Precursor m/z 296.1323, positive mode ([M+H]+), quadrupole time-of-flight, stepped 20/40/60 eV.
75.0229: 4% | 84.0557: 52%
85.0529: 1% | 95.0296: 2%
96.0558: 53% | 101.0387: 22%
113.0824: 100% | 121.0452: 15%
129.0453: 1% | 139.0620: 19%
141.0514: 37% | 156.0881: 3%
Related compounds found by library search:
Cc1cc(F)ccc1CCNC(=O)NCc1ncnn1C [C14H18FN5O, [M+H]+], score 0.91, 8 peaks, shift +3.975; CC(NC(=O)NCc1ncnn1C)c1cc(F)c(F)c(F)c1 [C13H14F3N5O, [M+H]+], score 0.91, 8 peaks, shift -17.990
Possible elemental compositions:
C13H15F2N5O (+1.9 ppm), C10H16F3N5O2 (-2.0 ppm), C13H18FN5S (-5.7 ppm); 20 CHNOPSFCl formulas within 10 ppm
Which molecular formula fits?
C13H15F2N5O
Output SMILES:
CC(NC(=O)NCc1ncnn1C)c1ccc(F)cc1F
